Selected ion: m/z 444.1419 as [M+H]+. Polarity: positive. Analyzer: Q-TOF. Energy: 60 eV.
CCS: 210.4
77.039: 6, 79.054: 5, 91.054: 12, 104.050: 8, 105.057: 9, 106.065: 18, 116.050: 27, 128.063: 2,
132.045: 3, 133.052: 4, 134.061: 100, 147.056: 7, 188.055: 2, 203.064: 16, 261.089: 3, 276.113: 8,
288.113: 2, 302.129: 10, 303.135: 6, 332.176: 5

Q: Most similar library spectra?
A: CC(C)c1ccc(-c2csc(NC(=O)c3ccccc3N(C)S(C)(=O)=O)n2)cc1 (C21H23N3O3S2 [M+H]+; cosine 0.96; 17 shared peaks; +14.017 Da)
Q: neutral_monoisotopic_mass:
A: 443.1337
Q: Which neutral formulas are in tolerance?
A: C14H24ClF6N5S (+0.2 ppm), C22H25N3O3S2 (+2.0 ppm), C27H22FNO2S (-2.0 ppm); 233 CHNOPSFCl formulas within 10 ppm
Q: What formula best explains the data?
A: C22H25N3O3S2
Q: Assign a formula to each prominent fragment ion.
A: 134.061 C8H8NO+, 116.050 C8H6N+, 106.065 C7H8N+
Q: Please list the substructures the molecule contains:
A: amide; aniline nitrogen; sulfonamide; benzene ring; thiazole
Q: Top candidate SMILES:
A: CCC(C)c1ccc(-c2csc(NC(=O)c3ccccc3N(C)S(C)(=O)=O)n2)cc1
